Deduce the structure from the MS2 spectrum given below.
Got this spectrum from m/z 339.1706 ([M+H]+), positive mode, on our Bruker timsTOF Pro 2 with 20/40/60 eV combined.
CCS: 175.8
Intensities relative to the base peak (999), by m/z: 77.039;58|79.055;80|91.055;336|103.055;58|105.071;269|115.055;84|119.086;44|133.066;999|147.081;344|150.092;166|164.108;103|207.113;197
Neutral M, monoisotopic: 338.1630. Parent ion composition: C20H23N2O3+. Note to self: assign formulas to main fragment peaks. 147.081 C10H11O+; 133.066 C9H9O+; 91.055 C7H7+. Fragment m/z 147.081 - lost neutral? C10H12N2O2. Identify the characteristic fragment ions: 91.055 = benzyl/tropylium, 77.039 = phenyl. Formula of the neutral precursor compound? C20H22N2O3. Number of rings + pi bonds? 11. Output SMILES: CC(NC(=O)NC1c2ccccc2CC1O)C1COc2ccccc21. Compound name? 1-[1-(2,3-dihydro-1-benzofuran-3-yl)ethyl]-3-[(1R,2S)-2-hydroxy-2,3-dihydro-1H-inden-1-yl]urea.
